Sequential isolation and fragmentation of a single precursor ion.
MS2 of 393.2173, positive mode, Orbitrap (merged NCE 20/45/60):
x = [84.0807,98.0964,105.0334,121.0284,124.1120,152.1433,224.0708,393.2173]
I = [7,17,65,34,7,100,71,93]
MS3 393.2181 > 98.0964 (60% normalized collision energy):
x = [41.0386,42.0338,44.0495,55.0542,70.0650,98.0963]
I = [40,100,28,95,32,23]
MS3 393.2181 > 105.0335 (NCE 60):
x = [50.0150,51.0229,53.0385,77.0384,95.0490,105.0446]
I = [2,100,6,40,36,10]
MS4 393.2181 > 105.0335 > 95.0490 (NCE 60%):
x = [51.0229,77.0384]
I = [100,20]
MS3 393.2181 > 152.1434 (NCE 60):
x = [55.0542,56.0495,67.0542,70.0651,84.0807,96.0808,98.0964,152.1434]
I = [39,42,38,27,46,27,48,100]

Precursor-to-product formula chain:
C24H29N2O3+ -(C18H17NO3)-> C6H12N+
C24H29N2O3+ -(C17H24N2O2)-> C7H5O+
C24H29N2O3+ -(C14H11NO3)-> C10H18N+
{"adduct": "[M+H]+", "formula": "C24H28N2O3", "smiles": "O=C(Nc1ccc(C(=O)OCC2CCCN3CCCCC23)cc1)c1ccccc1"}
